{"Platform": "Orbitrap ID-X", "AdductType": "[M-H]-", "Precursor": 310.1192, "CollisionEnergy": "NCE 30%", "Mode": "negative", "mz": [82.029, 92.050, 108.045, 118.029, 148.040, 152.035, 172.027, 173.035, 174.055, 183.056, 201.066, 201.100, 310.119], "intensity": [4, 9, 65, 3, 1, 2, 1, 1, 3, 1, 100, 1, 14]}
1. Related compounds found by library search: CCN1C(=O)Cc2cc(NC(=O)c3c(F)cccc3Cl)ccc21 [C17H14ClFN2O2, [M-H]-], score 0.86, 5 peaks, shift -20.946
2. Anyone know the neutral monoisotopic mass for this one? 311.1270
3. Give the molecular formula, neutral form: C17H17N3O3
4. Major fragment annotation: 201.066 C11H9N2O2-, 108.045 C6H6NO-, 92.050 C6H6N-, 82.029 C4H4NO-
5. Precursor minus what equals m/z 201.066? C6H7NO
6. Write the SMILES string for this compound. c1cc(C(=O)NC2CC2)ccc1NC(=O)c1cccc(=O)n1C
